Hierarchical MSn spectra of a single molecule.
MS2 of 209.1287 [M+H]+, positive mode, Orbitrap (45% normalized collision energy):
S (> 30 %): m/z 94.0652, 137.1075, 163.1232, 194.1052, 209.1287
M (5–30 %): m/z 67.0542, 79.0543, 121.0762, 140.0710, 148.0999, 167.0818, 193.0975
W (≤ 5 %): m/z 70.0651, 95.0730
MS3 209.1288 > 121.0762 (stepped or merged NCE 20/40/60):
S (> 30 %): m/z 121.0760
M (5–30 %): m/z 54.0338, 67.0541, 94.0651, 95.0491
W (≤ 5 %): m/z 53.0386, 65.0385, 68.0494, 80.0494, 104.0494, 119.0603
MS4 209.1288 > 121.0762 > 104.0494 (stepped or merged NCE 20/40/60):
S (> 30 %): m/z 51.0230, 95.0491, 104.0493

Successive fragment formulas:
C11H17N2O2+ -(C4H8O2)-> C7H9N2+ -(H3N)-> C7H6N+
1. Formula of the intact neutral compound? C11H16N2O2
2. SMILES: CC(C)c1nc2c([nH]1)CC(C(=O)O)CC2
